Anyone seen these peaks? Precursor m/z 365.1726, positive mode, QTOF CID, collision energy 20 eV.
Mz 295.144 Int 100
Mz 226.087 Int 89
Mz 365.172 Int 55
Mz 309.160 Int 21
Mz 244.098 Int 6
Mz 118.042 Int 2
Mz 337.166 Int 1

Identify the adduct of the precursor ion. [M+H]+
Assigned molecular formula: C19H20N6O2
Key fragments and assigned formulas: 295.144 C18H19N2O2+; 226.087 C14H12NO2+
Ring/double-bond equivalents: 13
Record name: 2-methyl-5-({3-[(2S)-2-(1H-1,2,3,4-tetrazol-5-yl)pyrrolidine-1-carbonyl]phenyl}methoxy)pyridine
In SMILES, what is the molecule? Cc1ccc(OCc2cccc(C(=O)N3CCCC3c3nnn[nH]3)c2)cn1
